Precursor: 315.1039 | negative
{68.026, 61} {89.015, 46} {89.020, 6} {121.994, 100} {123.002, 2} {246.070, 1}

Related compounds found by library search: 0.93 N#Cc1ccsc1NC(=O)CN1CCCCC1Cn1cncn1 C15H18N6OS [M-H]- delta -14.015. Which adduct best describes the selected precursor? [M-H]-. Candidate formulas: C14H16N6OS (+1.7 ppm), C11H22FO7P (+7.8 ppm), C14H13FN6O2 (+8.8 ppm); 59 CHNOPSFCl formulas within 10 ppm. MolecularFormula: C14H16N6OS. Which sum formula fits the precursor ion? C14H15N6OS-. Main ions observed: 121.994 C5H2N2S-, 89.015 C5HN2-, 68.026 C2H2N3-. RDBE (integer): 10. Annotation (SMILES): N#Cc1ccsc1NC(=O)CN1CCCC1Cn1cncn1. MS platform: Bruker timsTOF Pro 2. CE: 60 eV. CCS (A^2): 172.1.
